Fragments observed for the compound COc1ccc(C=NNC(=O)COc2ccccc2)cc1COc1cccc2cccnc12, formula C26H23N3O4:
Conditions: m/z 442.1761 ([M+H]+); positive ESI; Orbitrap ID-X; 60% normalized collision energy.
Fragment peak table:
107.0487 100% C7H7O+; 93.0569 29%; 116.0491 28% C8H6N+; 79.0538 27% C6H7+; 91.0538 27% C7H7+; 175.0864 22% C10H11N2O+; 210.0911 18%; 195.0801 18%; 118.0646 17% C8H8N+; 146.0596 17% C9H8NO+; 95.0487 15% C6H7O+; 163.0863 14% C9H11N2O+
